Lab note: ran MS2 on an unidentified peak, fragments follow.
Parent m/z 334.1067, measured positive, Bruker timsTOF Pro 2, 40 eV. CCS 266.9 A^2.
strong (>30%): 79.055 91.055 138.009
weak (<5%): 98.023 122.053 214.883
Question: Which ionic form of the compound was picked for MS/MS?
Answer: [M+H]+
Question: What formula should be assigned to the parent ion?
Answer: C15H17ClN5O2+
Question: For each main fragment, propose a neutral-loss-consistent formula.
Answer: 79.055 C6H7+
Question: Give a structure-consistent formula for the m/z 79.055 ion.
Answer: C6H7+
Question: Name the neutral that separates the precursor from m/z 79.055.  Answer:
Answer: C9H10ClN5O2
Question: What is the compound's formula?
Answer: C15H16ClN5O2
Question: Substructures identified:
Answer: amide, benzene ring, aryl chloride
Question: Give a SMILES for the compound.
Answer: O=C(Cn1nnc(-c2ccc(Cl)cc2)n1)NC1CC2CCC1O2
